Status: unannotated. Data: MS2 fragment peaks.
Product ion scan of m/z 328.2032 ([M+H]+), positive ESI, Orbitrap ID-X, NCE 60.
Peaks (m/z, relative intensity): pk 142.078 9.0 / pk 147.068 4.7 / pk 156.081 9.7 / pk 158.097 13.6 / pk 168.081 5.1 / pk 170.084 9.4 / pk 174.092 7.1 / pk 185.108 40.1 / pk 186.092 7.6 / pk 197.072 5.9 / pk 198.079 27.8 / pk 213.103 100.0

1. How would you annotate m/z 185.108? C12H13N2+
2. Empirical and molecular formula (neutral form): C19H25N3O2
3. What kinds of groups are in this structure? amide, benzene ring
4. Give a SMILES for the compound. Cc1ccc(-c2ccc(=O)n(CC(=O)NCCC(C)C)n2)cc1C
